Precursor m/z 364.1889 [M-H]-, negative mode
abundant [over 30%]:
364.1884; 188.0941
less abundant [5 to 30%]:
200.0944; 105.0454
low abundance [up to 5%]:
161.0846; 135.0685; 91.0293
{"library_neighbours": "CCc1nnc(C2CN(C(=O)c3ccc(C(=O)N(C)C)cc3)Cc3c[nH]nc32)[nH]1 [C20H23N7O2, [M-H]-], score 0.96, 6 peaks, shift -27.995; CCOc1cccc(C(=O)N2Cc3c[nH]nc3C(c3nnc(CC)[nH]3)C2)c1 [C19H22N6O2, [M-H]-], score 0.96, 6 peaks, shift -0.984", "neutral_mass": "365.1964", "candidate_formulas": "C19H23N7O (-0.6 ppm), C24H25F2N (+1.8 ppm), C16H24FN7O2 (-3.8 ppm), C13H27F4N3O4 (+6.6 ppm); 41 CHNOPSFCl formulas within 10 ppm", "formula": "C19H23N7O", "precursor_ion": "C19H22N7O-", "fragments": "200.0944 C10H10N5-; 188.0941 C9H10N5-; 105.0454 C6H5N2-", "rdbe": "12", "groups": "amide; aniline nitrogen; benzene ring; pyrazole", "smiles": "CCc1nnc(C2CN(C(=O)c3cccc(N(C)C)c3)Cc3c[nH]nc32)[nH]1", "instrument": "Bruker timsTOF Pro 2", "collision_energy": "20/40/60 eV combined", "ccs": "201.3"}
